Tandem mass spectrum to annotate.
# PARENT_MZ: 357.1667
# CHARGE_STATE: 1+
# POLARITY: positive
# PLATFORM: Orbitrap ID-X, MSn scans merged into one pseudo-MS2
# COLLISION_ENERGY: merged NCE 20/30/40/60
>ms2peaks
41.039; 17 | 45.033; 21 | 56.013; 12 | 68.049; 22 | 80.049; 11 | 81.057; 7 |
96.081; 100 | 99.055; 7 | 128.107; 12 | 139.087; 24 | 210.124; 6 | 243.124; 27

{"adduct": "[M+H]+", "neutral_mass": "356.1597", "precursor_ion": "C17H21N6O3+", "fragments": "243.124 C13H15N4O+, 139.087 C7H11N2O+, 99.055 C4H7N2O+, 96.081 C6H10N+, 80.049 C5H6N+, 68.049 C4H6N+, 45.033 C2H5O+, 41.039 C3H5+", "formula": "C17H20N6O3", "rdbe": "11", "groups": "methoxy, tertiary amine, pyridine, piperidine", "smiles": "COCc1noc(C2CCCCN2Cc2nc(-c3ccccn3)no2)n1", "name": "2-[5-({2-[3-(METHOXYMETHYL)-1,2,4-OXADIAZOL-5-YL]PIPERIDIN-1-YL}METHYL)-1,2,4-OXADIAZOL-3-YL]PYRIDINE"}
